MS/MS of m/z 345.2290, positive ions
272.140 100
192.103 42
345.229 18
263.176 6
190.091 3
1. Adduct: [M+H]+
2. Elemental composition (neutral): C19H28N4O2
3. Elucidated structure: CCN(CC)Cc1ccc(C(=O)N2CCCC2Cn2cc(C)cn2)o1
4. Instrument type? Bruker timsTOF Pro 2
5. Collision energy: 20 eV
6. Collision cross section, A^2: 181.9
